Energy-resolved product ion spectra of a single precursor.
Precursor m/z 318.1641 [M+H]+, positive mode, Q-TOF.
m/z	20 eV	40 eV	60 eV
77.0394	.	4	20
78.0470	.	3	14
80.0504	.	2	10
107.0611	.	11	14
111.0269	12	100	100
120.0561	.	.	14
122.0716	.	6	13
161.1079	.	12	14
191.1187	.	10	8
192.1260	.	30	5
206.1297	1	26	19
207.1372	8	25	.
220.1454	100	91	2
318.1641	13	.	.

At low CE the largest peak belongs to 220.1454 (C12H18N3O+); by high CE, 111.0269 (C6H7S+) is largest.
FRAGMENTS	220.1454 C12H18N3O+; 207.1372 C11H17N3O+; 206.1297 C11H16N3O+; 192.1260 C11H16N2O+; 191.1187 C11H15N2O+; 161.1079 C10H13N2+; 122.0716 C6H8N3+; 120.0561 C6H6N3+
FORMULA	C17H23N3OS
SMILES	c1(CNc2ccc(N3CCC(CO)CC3)cn2)ccc(C)s1
